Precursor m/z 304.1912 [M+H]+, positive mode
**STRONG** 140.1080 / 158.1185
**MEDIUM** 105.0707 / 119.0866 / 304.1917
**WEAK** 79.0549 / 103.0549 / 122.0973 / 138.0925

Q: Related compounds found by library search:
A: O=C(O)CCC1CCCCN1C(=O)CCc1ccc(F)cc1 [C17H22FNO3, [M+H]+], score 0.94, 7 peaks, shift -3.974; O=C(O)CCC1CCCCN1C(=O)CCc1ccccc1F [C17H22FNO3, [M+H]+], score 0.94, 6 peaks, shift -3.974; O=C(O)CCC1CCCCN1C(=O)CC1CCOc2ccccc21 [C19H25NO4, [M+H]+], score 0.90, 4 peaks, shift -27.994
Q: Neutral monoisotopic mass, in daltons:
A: 303.1834
Q: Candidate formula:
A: C18H25NO3
Q: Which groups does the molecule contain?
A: carboxylic acid; amide; benzene ring; piperidine
Q: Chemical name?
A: 3-{1-[3-(4-methylphenyl)propanoyl]piperidin-2-yl}propanoic acid
Q: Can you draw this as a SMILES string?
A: Cc1ccc(CCC(=O)N2CCCCC2CCC(=O)O)cc1
Q: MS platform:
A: Bruker timsTOF Pro 2
Q: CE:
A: stepped 20/40/60 eV
Q: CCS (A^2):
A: 168.8
